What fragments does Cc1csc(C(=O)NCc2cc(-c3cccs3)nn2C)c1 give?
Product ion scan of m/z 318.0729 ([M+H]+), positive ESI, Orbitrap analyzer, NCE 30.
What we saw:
High, > 30 %	177.048
Mid, 5–30 %	125.005	165.048	318.074
